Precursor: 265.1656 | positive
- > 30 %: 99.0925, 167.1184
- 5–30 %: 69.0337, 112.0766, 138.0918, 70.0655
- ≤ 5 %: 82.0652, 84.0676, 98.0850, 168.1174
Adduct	[M+H]+
Neutral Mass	264.1586
Formula	C13H20N4O2
Precursor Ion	C13H21N4O2+
Smiles	C1CN(Cc2nnc(CC)o2)CCN1C(=O)C1CC1
Instrument	Bruker timsTOF Pro 2
Collision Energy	40 eV
Ccs	164.8
